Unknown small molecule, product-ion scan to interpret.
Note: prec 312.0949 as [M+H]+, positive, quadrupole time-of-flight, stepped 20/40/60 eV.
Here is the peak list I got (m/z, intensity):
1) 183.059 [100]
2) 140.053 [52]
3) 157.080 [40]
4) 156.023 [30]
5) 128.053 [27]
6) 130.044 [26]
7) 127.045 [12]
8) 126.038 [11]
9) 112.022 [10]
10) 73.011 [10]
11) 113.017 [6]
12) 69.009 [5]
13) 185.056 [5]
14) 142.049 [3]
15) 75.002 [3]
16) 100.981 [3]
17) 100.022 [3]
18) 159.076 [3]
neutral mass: 311.0875
formula: C12H17N5OS2
groups: urea, thiazole
smiles: CCc1nnc(NC(=O)NCC(C)c2ncc(C)s2)s1
